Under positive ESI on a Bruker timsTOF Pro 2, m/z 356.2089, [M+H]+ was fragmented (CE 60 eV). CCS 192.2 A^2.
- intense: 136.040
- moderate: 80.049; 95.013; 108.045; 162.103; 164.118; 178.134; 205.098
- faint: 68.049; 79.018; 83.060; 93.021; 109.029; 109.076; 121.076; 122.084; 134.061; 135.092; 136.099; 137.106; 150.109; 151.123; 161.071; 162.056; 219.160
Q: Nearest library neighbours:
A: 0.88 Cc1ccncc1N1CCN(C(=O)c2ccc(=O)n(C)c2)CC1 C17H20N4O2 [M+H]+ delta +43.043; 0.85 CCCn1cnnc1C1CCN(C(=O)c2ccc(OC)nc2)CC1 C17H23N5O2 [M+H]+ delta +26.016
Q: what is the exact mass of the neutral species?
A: 355.2008
Q: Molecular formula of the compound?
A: C19H25N5O2
Q: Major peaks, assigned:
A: 205.098 C11H13N2O2+; 178.134 C10H16N3+; 164.118 C9H14N3+; 162.103 C9H12N3+; 136.040 C7H6NO2+; 109.076 C6H9N2+; 108.045 C6H6NO+; 80.049 C5H6N+
Q: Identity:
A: 4-[4-(6-methoxypyridine-3-carbonyl)piperazin-1-yl]-6-methyl-2-(propan-2-yl)pyrimidine
Q: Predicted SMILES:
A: COc1ccc(C(=O)N2CCN(c3cc(C)nc(C(C)C)n3)CC2)cn1
